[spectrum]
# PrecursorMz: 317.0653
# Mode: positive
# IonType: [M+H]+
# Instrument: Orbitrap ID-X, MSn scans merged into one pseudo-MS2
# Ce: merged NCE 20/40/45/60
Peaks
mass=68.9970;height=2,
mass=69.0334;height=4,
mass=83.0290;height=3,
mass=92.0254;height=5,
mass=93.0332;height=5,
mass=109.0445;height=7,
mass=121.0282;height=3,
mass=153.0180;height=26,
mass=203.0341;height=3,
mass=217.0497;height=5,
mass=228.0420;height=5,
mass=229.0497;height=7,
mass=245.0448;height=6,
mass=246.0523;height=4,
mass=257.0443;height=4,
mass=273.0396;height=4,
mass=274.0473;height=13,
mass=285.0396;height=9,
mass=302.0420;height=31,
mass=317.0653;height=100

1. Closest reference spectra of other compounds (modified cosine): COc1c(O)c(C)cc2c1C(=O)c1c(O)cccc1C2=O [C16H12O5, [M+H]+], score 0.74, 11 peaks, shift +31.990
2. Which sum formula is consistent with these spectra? C16H12O7
3. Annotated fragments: 302.0420 C15H10O7+, 285.0396 C15H9O6+, 274.0473 C14H10O6+, 273.0396 C14H9O6+, 257.0443 C14H9O5+, 153.0180 C7H5O4+, 93.0332 C6H5O+, 92.0254 C6H4O+
4. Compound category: Flavonoids
5. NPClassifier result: Shikimates and Phenylpropanoids > Flavonoids > Flavonols
6. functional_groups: phenol; methoxy; benzene ring
7. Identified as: Tamarixetin
8. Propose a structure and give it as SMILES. COc1ccc(-c2oc3cc(O)cc(O)c3c(=O)c2O)cc1O
